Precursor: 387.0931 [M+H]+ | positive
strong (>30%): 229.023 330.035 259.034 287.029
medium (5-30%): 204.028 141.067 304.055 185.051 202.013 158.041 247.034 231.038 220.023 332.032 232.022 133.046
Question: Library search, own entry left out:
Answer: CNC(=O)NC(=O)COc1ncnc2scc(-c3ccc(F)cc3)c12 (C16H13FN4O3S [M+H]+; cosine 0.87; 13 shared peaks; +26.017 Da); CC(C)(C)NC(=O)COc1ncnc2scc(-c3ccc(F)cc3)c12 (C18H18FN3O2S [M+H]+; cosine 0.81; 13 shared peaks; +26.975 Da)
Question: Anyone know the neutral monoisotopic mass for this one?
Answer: 386.0849
Question: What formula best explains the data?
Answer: C18H15FN4O3S
Question: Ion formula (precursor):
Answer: C18H16FN4O3S+
Question: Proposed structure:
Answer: C=CCNC(=O)NC(=O)COc1ncnc2scc(-c3ccc(F)cc3)c12
Question: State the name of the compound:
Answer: 1-(2-{[5-(4-fluorophenyl)thieno[2,3-d]pyrimidin-4-yl]oxy}acetyl)-3-(prop-2-en-1-yl)urea
Question: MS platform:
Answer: Bruker timsTOF Pro 2
Question: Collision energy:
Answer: 20/40/60 eV combined
Question: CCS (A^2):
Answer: 186.2
